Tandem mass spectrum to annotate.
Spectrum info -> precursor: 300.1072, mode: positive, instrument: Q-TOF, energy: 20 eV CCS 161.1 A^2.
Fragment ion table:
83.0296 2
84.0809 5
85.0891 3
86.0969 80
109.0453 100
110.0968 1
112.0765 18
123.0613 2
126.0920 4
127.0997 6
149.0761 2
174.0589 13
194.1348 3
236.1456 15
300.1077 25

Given [M+H]+, one obtains M = 300.1072 - 1.0073 = 299.0999 Da.
We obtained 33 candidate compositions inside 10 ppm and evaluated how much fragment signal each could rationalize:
C14H18FNO3S +2.6 ppm, 99%
C8H19FN5O2PS +6.1 ppm, 94%
C7H15F2N7O2S +7.8 ppm, 93%
C9H16F3N5OS -9.5 ppm, 94%
The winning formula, C14H18FNO3S, shows a +2.6 ppm deviation and RDBE 6.
Fragment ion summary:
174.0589 C7H12NO2S+, loss of C7H7FO
127.0997 C7H13NO+, loss of C7H6FO2S
126.0920 C7H12NO+, loss of C7H7FO2S
112.0765 C6H10NO+, loss of C8H9FO2S
109.0453 C7H6F+, loss of C7H13NO3S; fluorobenzyl
86.0969 C5H12N+, loss of C9H7FO3S
84.0809 C5H10N+, loss of C9H9FO3S
Cleaved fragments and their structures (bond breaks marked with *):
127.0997 *CC(=O)N(CC)C1CC1
126.0920 *CC(=O)N(CC)C1CC1
112.0765 *C(=O)N(CC)C1CC1
109.0453 *Cc1cccc(F)c1
It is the C14H18FNO3S compound drawn as CCN(C(=O)CS(=O)(=O)Cc1cccc(F)c1)C1CC1.
